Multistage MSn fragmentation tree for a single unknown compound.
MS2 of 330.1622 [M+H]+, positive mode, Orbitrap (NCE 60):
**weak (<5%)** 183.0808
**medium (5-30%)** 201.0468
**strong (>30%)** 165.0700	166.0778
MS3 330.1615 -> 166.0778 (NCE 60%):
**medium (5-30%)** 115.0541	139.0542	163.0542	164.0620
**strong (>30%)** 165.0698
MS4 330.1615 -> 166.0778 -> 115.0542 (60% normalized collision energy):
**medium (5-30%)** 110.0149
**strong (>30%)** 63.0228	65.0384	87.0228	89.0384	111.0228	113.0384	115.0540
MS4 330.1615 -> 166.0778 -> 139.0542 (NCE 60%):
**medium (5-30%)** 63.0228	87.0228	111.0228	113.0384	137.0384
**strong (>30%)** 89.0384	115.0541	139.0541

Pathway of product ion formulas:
C20H25ClNO+ -(C7H15ClNO)-> C13H10+ -(C4H3)-> C9H7+
C20H25ClNO+ -(C7H15ClNO)-> C13H10+ -(C2H3)-> C11H7+
Question: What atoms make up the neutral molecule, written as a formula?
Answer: C20H24ClNO
Question: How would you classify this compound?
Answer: Benzene and substituted derivatives / Diphenylmethanes
Question: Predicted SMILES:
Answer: c1(C(OCCN2CCCCC2)c2ccc(Cl)cc2)ccccc1
Question: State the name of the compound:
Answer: cloperastine
